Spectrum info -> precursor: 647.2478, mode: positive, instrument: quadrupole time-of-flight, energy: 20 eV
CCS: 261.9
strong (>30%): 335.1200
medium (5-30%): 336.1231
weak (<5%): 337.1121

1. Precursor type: [2M+Na]+
2. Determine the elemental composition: C18H20N2OS
3. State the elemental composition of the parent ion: C36H40N4NaO2S2+
4. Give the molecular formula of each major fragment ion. 335.1200 C18H20N2NaOS+
5. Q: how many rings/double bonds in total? 10
